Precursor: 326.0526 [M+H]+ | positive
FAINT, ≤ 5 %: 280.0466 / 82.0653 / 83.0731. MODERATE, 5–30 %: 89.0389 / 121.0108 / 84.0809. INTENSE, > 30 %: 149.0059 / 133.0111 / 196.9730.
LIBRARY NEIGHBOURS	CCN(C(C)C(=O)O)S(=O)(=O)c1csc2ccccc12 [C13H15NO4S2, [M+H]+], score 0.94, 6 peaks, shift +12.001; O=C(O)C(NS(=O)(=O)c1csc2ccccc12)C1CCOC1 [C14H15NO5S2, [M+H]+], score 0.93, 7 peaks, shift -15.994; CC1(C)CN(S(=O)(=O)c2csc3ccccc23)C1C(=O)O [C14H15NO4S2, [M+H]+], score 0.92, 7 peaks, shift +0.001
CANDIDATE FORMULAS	C10H16Cl2F3NO3 (-1.9 ppm), C14H15NO4S2 (+3.3 ppm), C13H12ClN3O5 (-3.8 ppm), C9H11Cl2F2N7 (+9.9 ppm); 84 CHNOPSFCl formulas within 10 ppm
FORMULA	C14H15NO4S2
FRAGMENTS	196.9730 C8H5O2S2+, 133.0111 C8H5S+, 84.0809 C5H10N+
SMILES	O=C(O)C1CCC(C)N1S(=O)(=O)c1csc2ccccc12
INSTRUMENT	Bruker timsTOF Pro 2
COLLISION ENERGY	40 eV
CCS	162.4
